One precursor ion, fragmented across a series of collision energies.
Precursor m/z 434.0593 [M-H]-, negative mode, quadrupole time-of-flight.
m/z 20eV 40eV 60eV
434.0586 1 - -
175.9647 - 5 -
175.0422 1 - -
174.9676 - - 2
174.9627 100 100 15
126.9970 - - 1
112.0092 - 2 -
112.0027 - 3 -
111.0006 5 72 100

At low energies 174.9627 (C6H4ClO2S-) dominates the spectrum; 111.0006 (C6H4Cl-) does so at high energies.
fragments	174.9627 C6H4ClO2S-; 111.0006 C6H4Cl-
formula	C19H18ClN3O5S
smiles	Cc1c(N(C)S(=O)(=O)c2ccc(Cl)c(C(=O)O)c2)c(=O)n(-c2ccccc2)n1C
